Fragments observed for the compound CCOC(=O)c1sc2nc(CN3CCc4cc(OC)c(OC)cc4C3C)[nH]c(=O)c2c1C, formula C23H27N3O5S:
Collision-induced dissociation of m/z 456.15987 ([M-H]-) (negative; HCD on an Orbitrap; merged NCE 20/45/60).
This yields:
major (> 30 %): 178.01975 [C8H6N2OS-] 179.02762 [C8H7N2OS-] 251.04921 [C11H11N2O3S-] 456.16061 [C23H26N3O5S-]
moderate (5–30 %): 175.06292 190.08671 [C11H12NO2-] 210.02198 250.04107
